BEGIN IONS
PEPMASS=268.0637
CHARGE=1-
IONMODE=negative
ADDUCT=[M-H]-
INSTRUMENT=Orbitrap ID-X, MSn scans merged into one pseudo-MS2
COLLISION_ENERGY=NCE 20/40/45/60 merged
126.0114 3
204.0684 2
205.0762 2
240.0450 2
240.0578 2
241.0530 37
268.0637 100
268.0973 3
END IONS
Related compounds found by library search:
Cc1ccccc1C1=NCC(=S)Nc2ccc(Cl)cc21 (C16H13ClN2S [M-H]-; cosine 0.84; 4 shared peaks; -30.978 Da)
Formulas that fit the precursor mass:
C13H8FN5O (-1.2 ppm), C15H12ClN3 (-3.7 ppm), C12H12FNO5 (+3.8 ppm); 12 CHNOPSFCl formulas within 5 ppm
Elemental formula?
C15H12ClN3
What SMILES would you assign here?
c1cc(Nc2cccc(-c3cn[nH]c3)c2)ccc1Cl
State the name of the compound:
GKI-1
